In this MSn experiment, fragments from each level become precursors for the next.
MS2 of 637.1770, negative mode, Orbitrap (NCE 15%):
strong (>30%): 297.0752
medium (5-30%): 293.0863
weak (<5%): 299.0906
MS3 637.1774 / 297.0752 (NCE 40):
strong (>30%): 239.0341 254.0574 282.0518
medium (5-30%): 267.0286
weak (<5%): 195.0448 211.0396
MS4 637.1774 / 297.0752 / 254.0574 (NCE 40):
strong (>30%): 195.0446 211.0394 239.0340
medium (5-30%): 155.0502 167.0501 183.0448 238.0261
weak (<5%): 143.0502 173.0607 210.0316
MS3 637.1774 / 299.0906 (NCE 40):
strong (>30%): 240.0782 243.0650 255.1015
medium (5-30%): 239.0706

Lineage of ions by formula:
C29H33O16-, minus C12H20O11 gives C17H13O5-, minus C2H3O gives C15H10O4-
C29H33O16-, minus C12H18O11 gives C17H15O5-
ADDUCT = [M+HCOO]-
FORMULA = C28H32O14
CLASS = Isoflavonoids / Isoflavonoid O-glycosides
NP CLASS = Shikimates and Phenylpropanoids; Isoflavonoids; Isoflavones
SMILES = COc1ccc(-c2coc3cc(OC4OC(COC5OCC(O)(CO)C5O)C(O)C(O)C4O)c(OC)cc3c2=O)cc1
